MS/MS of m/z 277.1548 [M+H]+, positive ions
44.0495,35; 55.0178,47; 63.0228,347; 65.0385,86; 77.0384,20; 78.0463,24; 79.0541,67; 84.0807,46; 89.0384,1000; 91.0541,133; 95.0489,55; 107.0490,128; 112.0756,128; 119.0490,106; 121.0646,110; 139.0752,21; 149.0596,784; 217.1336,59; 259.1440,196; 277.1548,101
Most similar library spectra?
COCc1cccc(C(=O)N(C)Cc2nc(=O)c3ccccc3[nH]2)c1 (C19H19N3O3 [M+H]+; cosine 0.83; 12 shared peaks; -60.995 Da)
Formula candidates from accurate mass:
C15H20N2O3 (+0.5 ppm), C13H22F2N2S (+1.3 ppm), C10H21ClN6O (+3.6 ppm), C12H21FN2O4 (-3.7 ppm), C9H21N6O2P (+4.2 ppm); 6 CHNOPSFCl formulas within 5 ppm
Which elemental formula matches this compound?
C15H20N2O3
Annotated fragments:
259.1440 C15H19N2O2+; 149.0596 C9H9O2+; 91.0541 C7H7+; 89.0384 C7H5+; 63.0228 C5H3+
Which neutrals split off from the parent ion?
H2O (water) to 259.1440
Informative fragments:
91.0541 = benzyl/tropylium
Any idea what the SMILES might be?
COCc1cccc(C(=O)NC2CCCN(C)C2=O)c1
MS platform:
Orbitrap ID-X, MSn scans merged into one pseudo-MS2
Collision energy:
merged NCE 20/30/40/60
